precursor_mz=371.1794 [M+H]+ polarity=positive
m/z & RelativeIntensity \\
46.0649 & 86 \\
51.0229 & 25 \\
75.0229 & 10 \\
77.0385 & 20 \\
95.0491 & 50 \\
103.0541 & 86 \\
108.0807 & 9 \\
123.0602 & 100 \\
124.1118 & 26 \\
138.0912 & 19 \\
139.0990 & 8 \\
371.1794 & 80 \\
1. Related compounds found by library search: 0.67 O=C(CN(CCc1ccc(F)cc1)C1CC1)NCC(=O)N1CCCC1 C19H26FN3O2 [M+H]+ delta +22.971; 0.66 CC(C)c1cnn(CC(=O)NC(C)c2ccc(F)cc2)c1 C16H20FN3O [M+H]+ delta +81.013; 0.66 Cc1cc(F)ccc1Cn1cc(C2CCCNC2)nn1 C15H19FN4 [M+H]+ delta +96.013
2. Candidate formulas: C19H20F2N6 (+1.0 ppm), C18H27FN2O3S (-1.4 ppm), C12H27ClN6O5 (-2.8 ppm); 33 CHNOPSFCl formulas within 5 ppm
3. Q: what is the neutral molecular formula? C18H27FN2O3S
4. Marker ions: 77.0385 = phenyl
5. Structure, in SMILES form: CN(C)C1CCC2C(C1)OCCN2S(=O)(=O)CCc1ccc(F)cc1
6. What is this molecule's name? 4-[2-(4-fluorophenyl)ethanesulfonyl]-N,N-dimethyl-octahydro-2H-1,4-benzoxazin-7-amine
7. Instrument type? Orbitrap ID-X, MSn scans merged into one pseudo-MS2
8. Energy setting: merged NCE 20/40/45/60
